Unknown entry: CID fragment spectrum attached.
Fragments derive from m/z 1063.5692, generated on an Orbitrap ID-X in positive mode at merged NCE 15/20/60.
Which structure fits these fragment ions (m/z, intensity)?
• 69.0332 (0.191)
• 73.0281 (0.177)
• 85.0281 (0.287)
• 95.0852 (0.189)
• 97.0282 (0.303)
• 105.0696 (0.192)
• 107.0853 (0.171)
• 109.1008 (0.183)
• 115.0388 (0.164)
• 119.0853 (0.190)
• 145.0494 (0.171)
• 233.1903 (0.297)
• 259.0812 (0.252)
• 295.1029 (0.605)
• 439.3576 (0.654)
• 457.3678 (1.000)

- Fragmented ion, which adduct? [M+H]+
- What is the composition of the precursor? C52H87O22+
- Main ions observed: 457.3678 C30H49O3+; 439.3576 C30H47O2+; 295.1029 C11H19O9+; 259.0812 C11H15O7+; 233.1903 C16H25O+; 97.0282 C5H5O2+; 85.0281 C4H5O2+; 69.0332 C4H5O+
- From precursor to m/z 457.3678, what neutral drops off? C22H38O19
- What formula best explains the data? C52H86O22
- Chemical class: Triterpenoids
- Putative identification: desglucoanagalloside B
- Proposed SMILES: CC1(C)CCC23COC4(CCC5C6(C)CCC(OC7OCC(OC8OC(CO)C(O)C(O)C8OC8OCC(O)C(O)C8O)C(O)C7OC7OC(CO)C(O)C(O)C7O)C(C)(CO)C6CCC5(C)C4(C)CC2O)C3C1
- Name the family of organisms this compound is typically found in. Primulaceae
